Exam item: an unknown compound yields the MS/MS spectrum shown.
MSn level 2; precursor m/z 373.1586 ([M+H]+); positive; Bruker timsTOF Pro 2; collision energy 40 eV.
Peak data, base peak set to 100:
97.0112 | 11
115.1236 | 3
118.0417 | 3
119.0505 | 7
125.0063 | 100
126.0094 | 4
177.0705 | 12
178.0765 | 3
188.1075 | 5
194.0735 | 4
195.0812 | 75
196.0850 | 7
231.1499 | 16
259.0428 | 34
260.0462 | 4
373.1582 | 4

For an [M+H]+ ion, the uncharged species has mass 373.1586 - 1.0073 = 372.1513 Da.
Considering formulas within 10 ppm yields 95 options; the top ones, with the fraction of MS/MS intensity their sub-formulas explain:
C20H24N2O3S +1.5 ppm, 99%
C17H25FN2O4S -1.6 ppm, 85%
C15H19F3N6O2 -2.2 ppm, 87%
C10H22F2N8O3S +2.6 ppm, 84%
Formula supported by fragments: C20H24N2O3S, +1.5 ppm, RDBE 10.
My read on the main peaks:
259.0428 C14H11O3S+, loss of C6H14N2
231.1499 C14H19N2O+, loss of C6H6O2S
125.0063 C6H5OS+, loss of C14H20N2O2
119.0505 C8H7O+, loss of C12H18N2O2S
97.0112 C5H5S+, loss of C15H20N2O3
Putative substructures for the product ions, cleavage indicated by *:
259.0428 *C(=O)c1ccccc1CS(=O)(=O)c1ccccc1
231.1499 *Cc1ccccc1C(=O)N1CCC(CNC)C1
119.0505 *Cc1ccccc1C(*)=O
Formula C20H24N2O3S - structure CNCC1CCN(C(=O)c2ccccc2CS(=O)(=O)c2ccccc2)C1.
